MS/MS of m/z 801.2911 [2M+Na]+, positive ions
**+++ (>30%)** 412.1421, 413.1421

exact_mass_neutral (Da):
389.1522
Formula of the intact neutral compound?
C18H23N5O3S
Instrument:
Bruker timsTOF Pro 2
Energy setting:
stepped 20/40 eV
Collision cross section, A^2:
261.2
